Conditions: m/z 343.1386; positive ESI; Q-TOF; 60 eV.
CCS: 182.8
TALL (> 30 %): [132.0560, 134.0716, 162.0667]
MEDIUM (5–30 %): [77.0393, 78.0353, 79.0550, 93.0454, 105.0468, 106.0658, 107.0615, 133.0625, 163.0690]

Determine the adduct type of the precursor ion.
[M+H]+
Possible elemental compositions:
C12H27ClN4OS2 (-0.5 ppm), C15H17F3N4O2 (+2.8 ppm), C16H26Cl2F2O (-4.5 ppm), C12H18N6O6 (+7.4 ppm), C15H23ClN4OS (+9.4 ppm); 67 CHNOPSFCl formulas within 10 ppm
What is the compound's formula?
C15H17F3N4O2
From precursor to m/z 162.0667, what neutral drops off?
C7H10F3NO
Q: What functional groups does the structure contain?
amide, pyridine, morpholine, pyrazole, trifluoromethyl
Output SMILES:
N1(C(=O)c2cnc3n[nH]c(C)c3c2)CC(C(F)(F)F)OC(C)(C)C1
What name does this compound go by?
2,2-dimethyl-4-{3-methyl-2H-pyrazolo[3,4-b]pyridine-5-carbonyl}-6-(trifluoromethyl)morpholine
